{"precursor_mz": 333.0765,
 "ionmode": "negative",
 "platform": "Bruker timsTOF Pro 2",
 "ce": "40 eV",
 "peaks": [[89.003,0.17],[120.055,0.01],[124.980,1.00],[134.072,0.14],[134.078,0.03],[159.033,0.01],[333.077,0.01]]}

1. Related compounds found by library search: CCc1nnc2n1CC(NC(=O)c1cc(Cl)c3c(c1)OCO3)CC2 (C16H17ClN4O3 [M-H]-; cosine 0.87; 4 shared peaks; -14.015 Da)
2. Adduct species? [M-H]-
3. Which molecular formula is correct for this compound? C15H15ClN4O3
4. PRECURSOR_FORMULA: C15H14ClN4O3-
5. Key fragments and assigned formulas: 134.072 C7H8N3-, 124.980 C6H2ClO-, 89.003 C6HO-
6. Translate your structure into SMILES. Cc1nc2n(n1)CC(NC(=O)c1cc(Cl)c3c(c1)OCO3)CC2
7. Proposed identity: 7-chloro-N-{2-methyl-5H,6H,7H,8H-[1,2,4]triazolo[1,5-a]pyridin-6-yl}-1,3-dioxaindane-5-carboxamide
